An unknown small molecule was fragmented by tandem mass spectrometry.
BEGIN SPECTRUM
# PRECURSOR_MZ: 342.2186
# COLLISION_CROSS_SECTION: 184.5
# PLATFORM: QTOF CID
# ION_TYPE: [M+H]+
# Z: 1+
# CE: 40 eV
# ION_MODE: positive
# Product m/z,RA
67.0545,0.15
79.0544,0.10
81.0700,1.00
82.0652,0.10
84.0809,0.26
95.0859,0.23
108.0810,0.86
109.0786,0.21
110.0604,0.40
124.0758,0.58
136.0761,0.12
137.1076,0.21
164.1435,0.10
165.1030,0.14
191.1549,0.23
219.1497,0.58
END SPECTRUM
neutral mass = 341.2103
precursor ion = C20H28N3O2+
fragments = 219.1497 C13H19N2O+; 191.1549 C12H19N2+; 124.0758 C7H10NO+; 110.0604 C6H8NO+; 108.0810 C7H10N+; 95.0859 C7H11+; 84.0809 C5H10N+; 81.0700 C6H9+
diagnostic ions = 84.0809 = tetrahydropyridinium (piperidine type)
formula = C20H27N3O2
rdbe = 9
groups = amide, methoxy, aniline nitrogen, nitrile, benzene ring, piperidine
smiles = COc1cccc(NC2CCN(C(=O)C3(C#N)CCCCC3)CC2)c1
